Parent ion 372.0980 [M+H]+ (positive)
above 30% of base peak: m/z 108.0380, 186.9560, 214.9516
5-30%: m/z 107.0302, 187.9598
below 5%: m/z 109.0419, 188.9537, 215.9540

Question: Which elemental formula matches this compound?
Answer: C17H23BrFNO2
Question: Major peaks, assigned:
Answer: 214.9516 C8H5BrFO+, 186.9560 C7H5BrF+, 108.0380 C7H5F+, 107.0302 C7H4F+
Question: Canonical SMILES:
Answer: C(C)(C)(CNC(=O)c1c(C)ccc(F)c1Br)C1CCOCC1
Question: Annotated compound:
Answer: 2-bromo-3-fluoro-6-methyl-N-[2-methyl-2-(oxan-4-yl)propyl]benzamide
Question: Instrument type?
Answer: Bruker timsTOF Pro 2
Question: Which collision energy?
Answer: 60 eV
Question: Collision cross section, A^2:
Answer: 173.6
